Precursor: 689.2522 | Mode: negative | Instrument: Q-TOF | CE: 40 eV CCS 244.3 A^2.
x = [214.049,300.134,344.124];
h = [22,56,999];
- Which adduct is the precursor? [2M-H]-
- Neutral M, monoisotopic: 345.1300
- Molecular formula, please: C15H18F3N3O3
- Detected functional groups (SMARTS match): carboxylic acid; amide; secondary amine; tertiary amine; benzene ring; piperazine; trifluoromethyl
- Structure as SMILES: O=C(O)c1cccc(C(=O)NCC(N2CCNCC2)C(F)(F)F)c1
